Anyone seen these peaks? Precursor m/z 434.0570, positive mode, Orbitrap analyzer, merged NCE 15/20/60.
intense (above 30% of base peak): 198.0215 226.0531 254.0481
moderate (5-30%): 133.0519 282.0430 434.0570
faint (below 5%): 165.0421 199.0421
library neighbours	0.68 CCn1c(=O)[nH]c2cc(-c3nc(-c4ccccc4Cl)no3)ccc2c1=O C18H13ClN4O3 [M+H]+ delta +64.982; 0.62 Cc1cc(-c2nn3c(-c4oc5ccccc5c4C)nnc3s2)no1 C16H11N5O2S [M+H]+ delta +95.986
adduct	[M+H]+
neutral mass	433.0499
formula	C19H16ClN3O5S
precursor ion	C19H17ClN3O5S+
fragments	282.0430 C15H9ClN3O+; 254.0481 C11H12NO4S+; 226.0531 C10H12NO3S+; 199.0421 C9H11O3S+; 198.0215 C8H8NO3S+
smiles	CCS(=O)(=O)c1ccc2c(c1)N(Cc1nc(-c3ccccc3Cl)no1)C(=O)CO2
name	4-{[3-(2-CHLOROPHENYL)-1,2,4-OXADIAZOL-5-YL]METHYL}-6-(ETHANESULFONYL)-3,4-DIHYDRO-2H-1,4-BENZOXAZIN-3-ONE
